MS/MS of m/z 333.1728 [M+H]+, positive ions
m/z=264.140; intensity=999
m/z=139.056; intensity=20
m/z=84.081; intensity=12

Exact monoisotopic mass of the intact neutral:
332.1649
Which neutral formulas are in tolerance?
C11H27Cl2FN6 (-0.9 ppm), C17H21FN4O2 (+2.0 ppm), C13H27ClF2N2O3 (-6.9 ppm), C12H24N6O3S (+7.4 ppm), C19H24O5 (+9.5 ppm); 40 CHNOPSFCl formulas within 10 ppm
Formula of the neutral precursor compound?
C17H21FN4O2
Annotation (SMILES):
COc1ccc(CCC(=O)N2CCCC2Cn2ccnn2)cc1F
Instrument:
Bruker timsTOF Pro 2
Which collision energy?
20 eV
Collision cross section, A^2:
169.0
